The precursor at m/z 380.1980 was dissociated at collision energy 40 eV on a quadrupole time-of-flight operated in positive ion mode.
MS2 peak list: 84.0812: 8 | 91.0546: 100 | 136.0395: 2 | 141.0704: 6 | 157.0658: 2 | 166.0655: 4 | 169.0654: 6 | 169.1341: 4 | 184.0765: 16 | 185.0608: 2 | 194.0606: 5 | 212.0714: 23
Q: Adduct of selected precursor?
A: [M+H]+
Q: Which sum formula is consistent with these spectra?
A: C22H25N3O3
Q: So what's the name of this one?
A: 1-{1-[2-(benzyloxy)pyridine-4-carbonyl]piperidin-3-yl}pyrrolidin-2-one
Q: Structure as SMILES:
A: c1cc(C(=O)N2CCCC(N3CCCC3=O)C2)cc(OCc2ccccc2)n1
